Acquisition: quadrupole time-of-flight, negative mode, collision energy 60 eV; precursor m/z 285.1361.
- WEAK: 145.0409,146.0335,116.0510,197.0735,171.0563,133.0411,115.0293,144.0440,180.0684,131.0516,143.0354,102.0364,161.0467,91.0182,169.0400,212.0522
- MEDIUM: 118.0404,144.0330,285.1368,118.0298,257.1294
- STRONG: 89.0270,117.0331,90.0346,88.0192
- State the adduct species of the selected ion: [M-H]-
- Chemical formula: C15H18N4O2
- Proposed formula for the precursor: C15H17N4O2-
- Top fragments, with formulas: 118.0404 C6H4N3-; 90.0346 C6H4N-; 89.0270 C6H3N-
- Which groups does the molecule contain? amide, benzene ring, piperidine
- Report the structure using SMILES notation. O=C(c1cccc2nn[nH]c12)N1CCC2OCCCC2C1
